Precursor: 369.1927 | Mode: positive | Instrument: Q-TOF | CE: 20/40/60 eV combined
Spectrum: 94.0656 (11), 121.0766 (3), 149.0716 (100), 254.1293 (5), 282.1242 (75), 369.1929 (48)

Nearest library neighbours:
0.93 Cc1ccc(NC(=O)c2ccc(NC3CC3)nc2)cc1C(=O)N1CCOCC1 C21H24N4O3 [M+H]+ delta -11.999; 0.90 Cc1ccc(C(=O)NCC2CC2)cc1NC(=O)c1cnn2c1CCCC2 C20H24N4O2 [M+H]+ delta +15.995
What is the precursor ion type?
[M+H]+
Determine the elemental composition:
C20H24N4O3
Determine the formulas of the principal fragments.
282.1242 C16H16N3O2+; 254.1293 C15H16N3O+; 149.0716 C8H9N2O+
Functional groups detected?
amide, benzene ring, pyridine, morpholine
Translate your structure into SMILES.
Cc1ccc(NC(=O)c2ccc(N(C)C)nc2)cc1C(=O)N1CCOCC1
Proper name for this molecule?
6-(dimethylamino)-N-[4-methyl-3-(morpholine-4-carbonyl)phenyl]pyridine-3-carboxamide
